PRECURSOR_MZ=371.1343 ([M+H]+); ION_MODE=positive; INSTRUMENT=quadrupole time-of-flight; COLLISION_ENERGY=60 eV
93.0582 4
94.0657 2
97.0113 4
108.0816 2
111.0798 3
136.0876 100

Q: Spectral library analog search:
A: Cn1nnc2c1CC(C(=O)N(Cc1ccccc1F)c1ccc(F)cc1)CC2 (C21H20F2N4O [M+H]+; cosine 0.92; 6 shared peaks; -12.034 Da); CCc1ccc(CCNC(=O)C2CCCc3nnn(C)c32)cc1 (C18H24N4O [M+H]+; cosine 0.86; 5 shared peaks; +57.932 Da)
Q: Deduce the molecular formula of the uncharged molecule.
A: C19H19FN4OS
Q: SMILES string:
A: Cn1nnc2c1CC(C(=O)N(Cc1cccs1)c1ccc(F)cc1)CC2
